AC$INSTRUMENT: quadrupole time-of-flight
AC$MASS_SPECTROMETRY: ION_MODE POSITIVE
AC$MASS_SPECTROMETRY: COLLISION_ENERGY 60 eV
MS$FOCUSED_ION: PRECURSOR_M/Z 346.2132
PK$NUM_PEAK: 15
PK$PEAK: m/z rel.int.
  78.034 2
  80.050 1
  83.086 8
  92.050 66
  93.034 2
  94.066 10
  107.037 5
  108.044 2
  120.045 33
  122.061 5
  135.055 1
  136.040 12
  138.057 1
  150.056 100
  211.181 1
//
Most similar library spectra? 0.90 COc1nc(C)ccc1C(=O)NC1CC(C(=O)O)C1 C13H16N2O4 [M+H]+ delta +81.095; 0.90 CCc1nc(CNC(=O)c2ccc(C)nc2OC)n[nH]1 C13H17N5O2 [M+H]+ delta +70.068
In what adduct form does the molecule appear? [M+H]+
Molecular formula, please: C19H27N3O3
Best-matching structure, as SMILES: COc1nc(C)ccc1C(=O)N1CCN(C(=O)C2CCCCC2)CC1
